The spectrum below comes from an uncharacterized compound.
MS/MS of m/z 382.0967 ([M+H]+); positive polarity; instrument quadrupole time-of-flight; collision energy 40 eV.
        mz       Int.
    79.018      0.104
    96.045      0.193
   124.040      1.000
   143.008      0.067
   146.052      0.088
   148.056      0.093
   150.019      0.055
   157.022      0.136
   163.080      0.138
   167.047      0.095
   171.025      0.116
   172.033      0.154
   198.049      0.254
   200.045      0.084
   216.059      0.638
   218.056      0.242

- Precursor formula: C17H18ClFN3O4+
- What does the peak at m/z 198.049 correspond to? C10H10ClFN+
- Single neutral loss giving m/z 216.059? C7H6N2O3
- Composition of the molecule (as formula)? C17H17ClFN3O4
- rdbe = 10
- Structural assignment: c1(F)ccc(C2CN(C(=O)NCc3ccc(C(N)=O)o3)CCO2)cc1Cl
